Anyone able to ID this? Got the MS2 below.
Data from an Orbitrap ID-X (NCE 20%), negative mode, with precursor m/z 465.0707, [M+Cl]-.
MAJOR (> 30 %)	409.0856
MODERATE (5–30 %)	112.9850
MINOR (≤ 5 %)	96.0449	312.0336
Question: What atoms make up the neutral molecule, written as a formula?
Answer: C21H17ClF2N4O2
Question: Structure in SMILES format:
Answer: C=CC(=O)N1CCN(c2ncnc3c(F)c(-c4c(O)cccc4F)c(Cl)cc23)CC1
